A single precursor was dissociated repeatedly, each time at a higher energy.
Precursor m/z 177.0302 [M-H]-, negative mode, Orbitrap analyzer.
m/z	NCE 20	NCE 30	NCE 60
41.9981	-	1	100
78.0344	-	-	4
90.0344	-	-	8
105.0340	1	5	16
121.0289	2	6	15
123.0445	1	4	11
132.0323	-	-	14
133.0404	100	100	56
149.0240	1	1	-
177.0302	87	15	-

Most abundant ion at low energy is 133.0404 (C7H5N2O-); at high energy it is 41.9981 (CNO-).
Major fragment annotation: 133.0404 C7H5N2O-; 132.0323 C7H4N2O-; 41.9981 CNO-. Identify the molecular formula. C8H6N2O3. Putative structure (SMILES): O=C(O)c1ccc2[nH][nH]c(=O)c2c1.
